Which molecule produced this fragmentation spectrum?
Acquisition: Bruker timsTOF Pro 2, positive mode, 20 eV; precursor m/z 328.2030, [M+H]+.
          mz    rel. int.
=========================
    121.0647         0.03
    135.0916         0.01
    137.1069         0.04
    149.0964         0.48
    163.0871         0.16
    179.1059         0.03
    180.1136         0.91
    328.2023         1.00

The [M+H]+ assignment implies a neutral mass of 328.2030 - 1.0073 = 327.1957 Da.
Accurate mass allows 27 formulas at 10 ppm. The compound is C19H25N3O2 (+3.2 ppm, 9 rings plus double bonds).
Formulas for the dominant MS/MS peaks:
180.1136 C9H14N3O+, loss of C10H12O
163.0871 C9H11N2O+, loss of C10H15NO
149.0964 C10H13O+, loss of C9H13N3O
137.1069 C8H13N2+, loss of C11H13NO2
Fragment-to-structure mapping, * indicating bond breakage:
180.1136 *NC(=O)NC(CC)c1ccncc1
163.0871 *C(=O)NC(CC)c1ccncc1
149.0964 *C(C)(C)c1ccccc1OC
137.1069 *NC(CC)c1ccncc1
Pretty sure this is CCC(NC(=O)NC(C)(C)c1ccccc1OC)c1ccncc1 - formula checks out as C19H25N3O2.
